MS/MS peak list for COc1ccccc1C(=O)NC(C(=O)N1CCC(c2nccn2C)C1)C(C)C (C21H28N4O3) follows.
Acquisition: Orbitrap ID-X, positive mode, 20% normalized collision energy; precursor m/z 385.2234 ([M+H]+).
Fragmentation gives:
```text
135.0444,36
152.1181,999
206.1180,130
234.1131,151
385.2247,62
```
